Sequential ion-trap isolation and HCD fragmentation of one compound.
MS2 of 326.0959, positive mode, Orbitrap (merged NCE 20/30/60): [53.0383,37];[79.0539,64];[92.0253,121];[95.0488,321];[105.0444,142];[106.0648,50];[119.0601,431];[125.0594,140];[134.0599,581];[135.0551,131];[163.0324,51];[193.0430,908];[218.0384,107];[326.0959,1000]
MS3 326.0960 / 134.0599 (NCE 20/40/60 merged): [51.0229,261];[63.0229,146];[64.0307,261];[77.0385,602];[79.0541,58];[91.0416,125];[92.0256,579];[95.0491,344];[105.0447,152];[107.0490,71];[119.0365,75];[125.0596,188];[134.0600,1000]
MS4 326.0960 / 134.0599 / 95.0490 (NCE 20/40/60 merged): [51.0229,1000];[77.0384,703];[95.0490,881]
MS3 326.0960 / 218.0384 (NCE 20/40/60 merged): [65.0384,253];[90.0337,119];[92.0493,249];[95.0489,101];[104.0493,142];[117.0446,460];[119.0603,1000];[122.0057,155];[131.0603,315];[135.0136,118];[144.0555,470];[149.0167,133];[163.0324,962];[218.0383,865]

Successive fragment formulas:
C17H16N3O2S+, minus C9H8N2OS gives C8H8NO+, minus C2HN gives C6H7O+
C17H16N3O2S+, minus C7H8O gives C10H8N3OS+
Adduct: [M+H]+
Formula: C17H15N3O2S
Smiles: COc1ccc(C=NN=C2SCC(=O)N2c2ccccc2)cc1
